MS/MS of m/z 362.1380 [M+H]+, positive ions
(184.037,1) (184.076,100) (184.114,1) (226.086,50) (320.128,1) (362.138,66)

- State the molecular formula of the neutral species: C22H19NO4
- Label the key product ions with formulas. 226.086 C14H12NO2+; 184.076 C12H10NO+
- Likely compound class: Benzene and substituted derivatives / Diphenylmethanes
- Key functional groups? ester, benzene ring, pyridine
- Chemical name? bisacodyl
- Please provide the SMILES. CC(=O)Oc1ccc(C(c2ccc(OC(C)=O)cc2)c2ccccn2)cc1
- Instrument: Orbitrap ID-X
- CE: 20% (normalized)
